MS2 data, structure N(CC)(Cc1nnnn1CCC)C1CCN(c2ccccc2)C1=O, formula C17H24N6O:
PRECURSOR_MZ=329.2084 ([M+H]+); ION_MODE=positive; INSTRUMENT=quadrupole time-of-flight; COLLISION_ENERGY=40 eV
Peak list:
STRONG [above 30% of base peak]: m/z 84.081 86.097 160.076 189.139 217.134
MEDIUM [5-30%]: m/z 104.050 106.065 132.081
